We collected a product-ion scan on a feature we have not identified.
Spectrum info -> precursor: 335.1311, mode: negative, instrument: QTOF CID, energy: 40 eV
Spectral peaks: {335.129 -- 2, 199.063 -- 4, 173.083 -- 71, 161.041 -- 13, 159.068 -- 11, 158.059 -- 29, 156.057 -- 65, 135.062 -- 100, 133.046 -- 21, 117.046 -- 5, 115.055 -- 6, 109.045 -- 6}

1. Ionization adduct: [M-H]-
2. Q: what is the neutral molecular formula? C19H17FN4O
3. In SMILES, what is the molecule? Cn1cnnc1-c1ccccc1NC(=O)C1CC1c1cccc(F)c1
4. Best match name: 2-(3-fluorophenyl)-N-[2-(4-methyl-4H-1,2,4-triazol-3-yl)phenyl]cyclopropane-1-carboxamide
